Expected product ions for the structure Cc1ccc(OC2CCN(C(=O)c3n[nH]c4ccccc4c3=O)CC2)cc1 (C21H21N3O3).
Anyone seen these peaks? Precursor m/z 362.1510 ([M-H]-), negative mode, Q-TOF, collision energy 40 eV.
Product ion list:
|| mz || Height ||
|| 362.1499 || 34 ||
|| 254.0932 || 635 ||
|| 236.0829 || 33 ||
|| 200.0466 || 99 ||
|| 199.0393 || 20 ||
|| 158.0482 || 81 ||
|| 145.0403 || 70 ||
|| 116.0371 || 38 ||
|| 107.0494 || 999 ||
|| 106.0416 || 21 ||
CCS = 197.6
